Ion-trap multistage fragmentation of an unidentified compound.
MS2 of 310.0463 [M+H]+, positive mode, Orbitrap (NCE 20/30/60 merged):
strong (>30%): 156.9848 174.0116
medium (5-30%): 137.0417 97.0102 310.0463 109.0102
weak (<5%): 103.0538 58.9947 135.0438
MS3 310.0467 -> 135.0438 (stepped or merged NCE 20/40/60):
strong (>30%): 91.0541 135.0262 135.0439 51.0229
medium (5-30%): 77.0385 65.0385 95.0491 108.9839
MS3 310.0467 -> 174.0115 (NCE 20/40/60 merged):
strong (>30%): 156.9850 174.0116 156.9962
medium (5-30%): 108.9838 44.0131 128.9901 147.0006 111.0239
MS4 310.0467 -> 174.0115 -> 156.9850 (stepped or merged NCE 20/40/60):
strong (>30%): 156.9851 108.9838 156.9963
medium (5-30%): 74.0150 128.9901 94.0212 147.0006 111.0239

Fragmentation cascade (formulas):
C15H14ClFNOS+ -(C8H8S)-> C7H6ClFNO+ -(H3N)-> C7H3ClFO+
Molecular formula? C15H13ClFNOS. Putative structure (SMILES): c1cc(F)cc(Cl)c1C(=O)NCC1(c2ccsc2)CC1.
